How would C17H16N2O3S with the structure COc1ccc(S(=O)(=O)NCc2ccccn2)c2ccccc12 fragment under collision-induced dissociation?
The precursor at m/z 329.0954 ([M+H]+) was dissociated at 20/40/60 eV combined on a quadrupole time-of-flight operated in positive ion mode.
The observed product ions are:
mz: [92.050, 114.047, 127.055, 145.066, 157.066, 171.023, 173.061, 221.028]
ab: [21.2, 18.6, 25.3, 18.9, 58.0, 100.0, 50.6, 18.2]
CCS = 176.6
